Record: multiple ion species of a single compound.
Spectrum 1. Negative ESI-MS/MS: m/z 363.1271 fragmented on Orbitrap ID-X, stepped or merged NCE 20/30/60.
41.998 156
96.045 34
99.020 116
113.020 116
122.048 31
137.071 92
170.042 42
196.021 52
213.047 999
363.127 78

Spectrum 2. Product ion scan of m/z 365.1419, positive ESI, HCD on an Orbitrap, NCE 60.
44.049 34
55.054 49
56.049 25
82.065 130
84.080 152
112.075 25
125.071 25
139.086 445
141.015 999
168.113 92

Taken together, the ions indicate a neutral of 364.1344 from 363.1271 as [M-H]-, 364.1346 from 365.1419 as [M+H]+.
formula: C17H18F2N4O3
fragments: from the [M+H]+ precursor, 168.113 C8H14N3O+, 141.015 C7H3F2O+, 139.086 C7H11N2O+, 84.080 C5H10N+, 82.065 C5H8N+
smiles: Cc1noc(C2CCCN(C(=O)CNC(=O)c3ccc(F)c(F)c3)C2)n1
